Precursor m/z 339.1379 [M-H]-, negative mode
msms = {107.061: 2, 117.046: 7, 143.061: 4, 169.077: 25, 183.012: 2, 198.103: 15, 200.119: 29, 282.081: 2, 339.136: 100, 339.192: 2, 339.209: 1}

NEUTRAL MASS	340.1455
CANDIDATE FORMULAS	C19H21ClN4 (-0.9 ppm), C17H25O5P (+3.6 ppm), C15H22FN4O2P (-3.7 ppm), C20H16N6 (+4.5 ppm); 31 CHNOPSFCl formulas within 5 ppm
FORMULA	C19H21ClN4
PRECURSOR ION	C19H20ClN4-
FRAGMENTS	200.119 C12H14N3-; 198.103 C12H12N3-; 169.077 C11H9N2-
SMILES	Clc1cccc(CN=C2Nc3ccccc3NC23CCNCC3)c1
NAME	Liproxstatin-1
INSTRUMENT	Orbitrap ID-X
COLLISION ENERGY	stepped or merged NCE 20/45/60
